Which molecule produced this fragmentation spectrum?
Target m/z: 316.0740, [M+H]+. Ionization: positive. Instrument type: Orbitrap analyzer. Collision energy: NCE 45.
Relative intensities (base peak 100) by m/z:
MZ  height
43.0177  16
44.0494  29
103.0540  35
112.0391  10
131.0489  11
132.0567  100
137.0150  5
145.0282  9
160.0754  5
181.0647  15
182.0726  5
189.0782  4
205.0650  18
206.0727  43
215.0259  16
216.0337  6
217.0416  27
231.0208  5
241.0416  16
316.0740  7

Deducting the [M+H]+ adduct from the precursor gives 316.0740 - 1.0073 = 315.0667 Da.
Formula: C17H14ClNO3, +1.6 ppm, RDBE 11 (one of 32 candidates at 5 ppm).
Assign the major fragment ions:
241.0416 C15H10ClO+, loss of C2H5NO2
217.0416 C13H10ClO+, loss of C4H5NO2
215.0259 C13H8ClO+, loss of C4H7NO2
205.0650 C15H9O+, loss of C2H6ClNO2
103.0540 C8H7+, loss of C9H8ClNO3
44.0494 C2H6N+, loss of C15H9ClO3
43.0177 C2H3O+, loss of C15H12ClNO2
The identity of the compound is CN1CC(O)=C(c2ccccc2Oc2ccc(Cl)cc2)C1=O, formula C17H14ClNO3.
